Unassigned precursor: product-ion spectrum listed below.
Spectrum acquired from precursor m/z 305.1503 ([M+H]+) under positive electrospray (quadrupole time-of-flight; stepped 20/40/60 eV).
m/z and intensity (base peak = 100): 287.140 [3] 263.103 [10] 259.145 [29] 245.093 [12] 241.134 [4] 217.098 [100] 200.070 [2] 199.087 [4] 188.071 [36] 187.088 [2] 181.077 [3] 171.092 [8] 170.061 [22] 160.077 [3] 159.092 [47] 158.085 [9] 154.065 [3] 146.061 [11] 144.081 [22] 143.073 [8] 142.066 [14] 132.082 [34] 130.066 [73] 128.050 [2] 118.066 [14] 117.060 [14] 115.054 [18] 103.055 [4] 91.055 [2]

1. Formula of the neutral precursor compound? C16H20N2O4
2. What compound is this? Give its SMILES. CC(C)OCC(=O)NC(Cc1c[nH]c2ccccc12)C(=O)O
